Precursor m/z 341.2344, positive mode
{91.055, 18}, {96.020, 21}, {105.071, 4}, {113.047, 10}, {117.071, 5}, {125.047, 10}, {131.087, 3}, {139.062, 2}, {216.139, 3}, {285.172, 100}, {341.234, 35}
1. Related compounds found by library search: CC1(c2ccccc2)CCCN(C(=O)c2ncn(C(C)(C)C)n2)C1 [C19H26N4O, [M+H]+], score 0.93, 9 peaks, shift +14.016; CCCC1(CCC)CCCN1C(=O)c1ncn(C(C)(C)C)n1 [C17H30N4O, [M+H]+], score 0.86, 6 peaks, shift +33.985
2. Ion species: [M+H]+
3. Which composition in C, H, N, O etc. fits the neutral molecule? C20H28N4O
4. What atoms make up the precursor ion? C20H29N4O+
5. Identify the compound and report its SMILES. CC1(C)CCN(C(=O)c2ncn(C(C)(C)C)n2)CC1c1ccccc1
6. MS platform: Bruker timsTOF Pro 2
7. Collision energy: stepped 20/40/60 eV
8. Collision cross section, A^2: 182.3
